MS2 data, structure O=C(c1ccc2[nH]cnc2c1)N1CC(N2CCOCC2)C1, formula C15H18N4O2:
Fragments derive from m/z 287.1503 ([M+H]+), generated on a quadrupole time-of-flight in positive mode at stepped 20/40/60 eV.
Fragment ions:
Tall (above 30% of base peak): 145.040 [C8H5N2O+], 117.045 [C7H5N2+]
Medium (5-30%): 126.092 [C7H12NO+], 287.150 [C15H19N4O2+], 90.034, 174.067 [C9H8N3O+], 100.076 [C5H10NO+]
CCS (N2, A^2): 171.8
